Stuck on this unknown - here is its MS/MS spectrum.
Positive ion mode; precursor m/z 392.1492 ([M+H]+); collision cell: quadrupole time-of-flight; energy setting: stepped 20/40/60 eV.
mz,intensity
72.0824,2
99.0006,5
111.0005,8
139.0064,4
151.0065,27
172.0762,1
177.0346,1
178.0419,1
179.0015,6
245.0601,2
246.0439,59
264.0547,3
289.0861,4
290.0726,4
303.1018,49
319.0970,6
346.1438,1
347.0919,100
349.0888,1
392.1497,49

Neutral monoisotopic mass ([M+H]+): 392.1492 - 1.0073 = 391.1419 Da
Of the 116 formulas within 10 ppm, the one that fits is C18H22ClN5O3 (+2.1 ppm, RDBE 10).
Peak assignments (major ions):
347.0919 C16H16ClN4O3+, loss of dimethylamine or ethylamine (C2H7N)
319.0970 C15H16ClN4O2+, loss of C3H7NO
303.1018 C15H16ClN4O+, loss of C3H7NO2
289.0861 C14H14ClN4O+, loss of C4H9NO2
246.0439 C12H9ClN3O+, loss of C6H14N2O2
111.0005 C6H4Cl+, loss of C12H19N5O3
The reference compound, N(CCN(C)C)(CC(=O)O)C(=O)c1nc(C2CC2)n(-c2ccccc2Cl)n1, has the formula C18H22ClN5O3.
